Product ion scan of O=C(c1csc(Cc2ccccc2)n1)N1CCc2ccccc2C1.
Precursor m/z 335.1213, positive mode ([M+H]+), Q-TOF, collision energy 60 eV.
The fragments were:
# STRONG [30-100%]
91.055, 134.020
# MEDIUM [5-30%]
115.056, 123.027, 130.066, 147.027, 173.030, 174.037, 202.033
# WEAK [0-5%]
103.055, 116.054, 136.015
